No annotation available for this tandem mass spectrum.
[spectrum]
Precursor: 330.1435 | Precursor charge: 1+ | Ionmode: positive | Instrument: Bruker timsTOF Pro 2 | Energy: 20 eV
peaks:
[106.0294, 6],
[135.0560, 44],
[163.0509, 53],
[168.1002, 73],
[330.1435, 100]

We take [M+H]+, so the intact neutral weighs 330.1435 - 1.0073 = 329.1362 Da.
formula_candidates=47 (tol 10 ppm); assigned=C15H18F3N3O2; error=+3.4 ppm; rdbe=7
Reading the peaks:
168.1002 C7H13F3N+, loss of C8H6N2O2
163.0509 C8H7N2O2+, loss of C7H12F3N
Everything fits CC1(C)C(C(F)(F)F)CCN1C(=O)CNC(=O)c1cccnc1, a C15H18F3N3O2 molecule.
